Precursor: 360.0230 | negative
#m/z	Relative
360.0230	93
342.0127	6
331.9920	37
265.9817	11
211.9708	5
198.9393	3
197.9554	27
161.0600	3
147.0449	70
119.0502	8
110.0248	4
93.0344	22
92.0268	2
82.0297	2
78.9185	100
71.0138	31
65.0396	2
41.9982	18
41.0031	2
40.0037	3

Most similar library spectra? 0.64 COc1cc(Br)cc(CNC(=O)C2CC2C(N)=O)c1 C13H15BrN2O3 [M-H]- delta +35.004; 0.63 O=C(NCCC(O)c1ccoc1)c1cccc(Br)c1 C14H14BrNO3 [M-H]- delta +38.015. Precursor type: [M-H]-. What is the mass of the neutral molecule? 361.0314. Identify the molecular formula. C17H16BrNO3. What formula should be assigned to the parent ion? C17H15BrNO3-. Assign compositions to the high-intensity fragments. 331.9920 C15H11BrNO3-; 197.9554 C7H5BrNO-; 147.0449 C9H7O2-; 78.9185 Br-; 71.0138 C3H3O2-. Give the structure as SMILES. O=C(NCC1(O)CCOc2ccccc21)c1cccc(Br)c1. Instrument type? Orbitrap ID-X, MSn scans merged into one pseudo-MS2. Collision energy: NCE 20/30/40/45/60 merged.
